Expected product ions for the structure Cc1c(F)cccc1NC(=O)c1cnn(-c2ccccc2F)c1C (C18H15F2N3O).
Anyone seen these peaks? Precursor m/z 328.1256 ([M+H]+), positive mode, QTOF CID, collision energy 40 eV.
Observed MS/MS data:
mz,intensity,formula
134.040,2,C8H5FN+
136.056,24,C8H7FN+
148.056,2,
151.067,2,
155.061,2,
175.067,3,C10H8FN2+
177.083,5,C10H10FN2+
203.062,100,C11H8FN2O+
Ion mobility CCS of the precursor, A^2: 176.8
